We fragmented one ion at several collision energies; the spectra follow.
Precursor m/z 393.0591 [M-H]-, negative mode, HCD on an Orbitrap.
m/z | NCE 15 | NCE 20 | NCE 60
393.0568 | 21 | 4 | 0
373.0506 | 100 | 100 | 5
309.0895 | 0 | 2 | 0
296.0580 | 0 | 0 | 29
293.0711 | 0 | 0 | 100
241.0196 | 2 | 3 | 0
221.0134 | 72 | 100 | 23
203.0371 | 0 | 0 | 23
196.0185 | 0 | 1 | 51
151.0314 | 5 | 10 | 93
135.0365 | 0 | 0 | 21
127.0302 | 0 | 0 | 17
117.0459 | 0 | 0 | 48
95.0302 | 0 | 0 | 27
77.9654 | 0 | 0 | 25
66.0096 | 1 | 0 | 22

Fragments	293.0711 C15H8FN5O-, 221.0134 C8H5N4O2S-, 95.0302 C6H4F-, 77.9654 NO2S-, 66.0096 C2N3-
Formula	C15H12F2N6O3S
Smiles	Nc1nc(Nc2ccc(S(N)(=O)=O)cc2)nn1C(=O)c1c(F)cccc1F
